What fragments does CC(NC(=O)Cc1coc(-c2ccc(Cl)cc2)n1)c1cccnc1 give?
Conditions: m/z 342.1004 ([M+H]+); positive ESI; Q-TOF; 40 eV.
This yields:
DOMINANT: 106.066
INTERMEDIATE: 137.016 220.017 192.021 164.027 78.034
MINOR: 79.055 77.039 123.092 138.995 80.050
